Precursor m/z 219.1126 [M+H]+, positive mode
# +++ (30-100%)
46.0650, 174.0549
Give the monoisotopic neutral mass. 218.1055
Which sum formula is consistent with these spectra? C12H14N2O2
Which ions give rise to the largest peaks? 174.0549 C10H8NO2+; 46.0650 C2H8N+
Mass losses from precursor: C2H7N (dimethylamine or ethylamine) to 174.0549
What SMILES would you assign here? CN(C)Cc1c[nH]c2cc(C(=O)O)ccc12
State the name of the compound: 3-[(dimethylamino)methyl]-1H-indole-6-carboxylic acid
MS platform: Orbitrap ID-X
Which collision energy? 20% (normalized)
